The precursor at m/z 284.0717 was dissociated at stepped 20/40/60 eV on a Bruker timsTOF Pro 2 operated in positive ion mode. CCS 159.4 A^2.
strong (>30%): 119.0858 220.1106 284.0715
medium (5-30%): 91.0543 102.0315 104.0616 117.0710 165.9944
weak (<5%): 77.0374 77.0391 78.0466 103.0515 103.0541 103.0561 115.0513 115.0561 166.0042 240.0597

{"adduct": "[M+Na]+", "formula": "C14H15NO2S", "smiles": "c1cc(C)c(C)cc1CS(=O)(=O)c1ccccn1"}
